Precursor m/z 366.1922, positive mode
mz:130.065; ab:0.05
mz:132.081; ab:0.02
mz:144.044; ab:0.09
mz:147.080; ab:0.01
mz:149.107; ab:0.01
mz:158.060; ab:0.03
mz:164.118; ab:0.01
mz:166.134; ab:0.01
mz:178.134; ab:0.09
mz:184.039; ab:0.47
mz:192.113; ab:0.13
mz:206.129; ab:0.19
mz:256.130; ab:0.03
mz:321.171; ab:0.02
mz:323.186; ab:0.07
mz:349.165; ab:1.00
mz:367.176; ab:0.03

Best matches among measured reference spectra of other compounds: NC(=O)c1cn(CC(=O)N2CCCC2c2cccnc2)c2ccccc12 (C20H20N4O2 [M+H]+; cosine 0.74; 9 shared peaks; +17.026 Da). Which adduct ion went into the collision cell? [M+H]+. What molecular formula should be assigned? C20H23N5O2. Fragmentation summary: 349.165 C20H21N4O2+; 206.129 C11H16N3O+; 192.113 C10H14N3O+; 184.039 C11H6NO2+; 144.044 C9H6NO+. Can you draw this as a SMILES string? Cc1cc(C2CCCN(C(=O)Cn3cc(C(N)=O)c4ccccc43)C2)n[nH]1. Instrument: Orbitrap ID-X. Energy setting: NCE 30%.
